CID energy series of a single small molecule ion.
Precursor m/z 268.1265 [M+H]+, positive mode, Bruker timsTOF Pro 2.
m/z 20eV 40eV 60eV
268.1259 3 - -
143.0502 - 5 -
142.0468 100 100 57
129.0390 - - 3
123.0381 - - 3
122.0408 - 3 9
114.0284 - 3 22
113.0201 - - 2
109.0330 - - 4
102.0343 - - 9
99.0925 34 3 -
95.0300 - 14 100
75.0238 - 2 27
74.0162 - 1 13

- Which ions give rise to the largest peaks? 142.0468 C7H6F2N+; 114.0284 C6H4F2+; 99.0925 C5H11N2+
- Give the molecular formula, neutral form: C13H15F2N3O
- Which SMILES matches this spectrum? c1cc(F)cc(NCC(=O)N(CC)CCC#N)c1F
